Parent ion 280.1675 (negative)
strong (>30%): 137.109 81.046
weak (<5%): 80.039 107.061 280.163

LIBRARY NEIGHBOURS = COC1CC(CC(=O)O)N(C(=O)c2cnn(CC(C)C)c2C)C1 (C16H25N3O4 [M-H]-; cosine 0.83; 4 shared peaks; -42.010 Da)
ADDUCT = [M-H]-
CANDIDATE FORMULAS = C14H23N3O3 (+3.0 ppm), C9H24ClN7O (+6.0 ppm), C14H23F4N (-6.7 ppm), C14H26ClF2N (+9.2 ppm); 12 CHNOPSFCl formulas within 10 ppm
FORMULA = C14H23N3O3
SMILES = CC(C)C(NC(=O)c1cnn(CC(C)C)c1C)C(=O)O
INSTRUMENT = Bruker timsTOF Pro 2
COLLISION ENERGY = 40 eV
CCS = 177.5
